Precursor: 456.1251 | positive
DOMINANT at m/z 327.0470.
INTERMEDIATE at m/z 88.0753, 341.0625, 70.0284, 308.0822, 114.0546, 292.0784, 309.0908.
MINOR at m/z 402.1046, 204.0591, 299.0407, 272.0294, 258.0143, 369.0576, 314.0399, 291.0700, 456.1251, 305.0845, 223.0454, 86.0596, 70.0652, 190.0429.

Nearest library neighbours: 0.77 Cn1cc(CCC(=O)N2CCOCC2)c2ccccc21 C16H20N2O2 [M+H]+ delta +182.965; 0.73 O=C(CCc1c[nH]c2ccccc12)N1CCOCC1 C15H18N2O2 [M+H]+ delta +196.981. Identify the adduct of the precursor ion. [M+H]+. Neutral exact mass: 455.1183. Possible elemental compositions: C22H22ClN5O2S (-1.0 ppm), C14H20ClF6N5O3 (+4.3 ppm), C14H20F3N7O5S (-4.5 ppm); 140 CHNOPSFCl formulas within 5 ppm. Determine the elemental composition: C22H22ClN5O2S. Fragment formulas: 341.0625 C17H14ClN4S+, 114.0546 C5H8NO2+, 88.0753 C4H10NO+, 70.0284 C3H4NO+. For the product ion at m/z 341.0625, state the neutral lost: C5H9NO2. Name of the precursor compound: Apafant. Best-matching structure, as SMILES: Cc1nnc2n1-c1sc(CCC(=O)N3CCOCC3)cc1C(c1ccccc1Cl)=NC2. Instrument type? Orbitrap ID-X. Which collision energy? 45% (normalized).
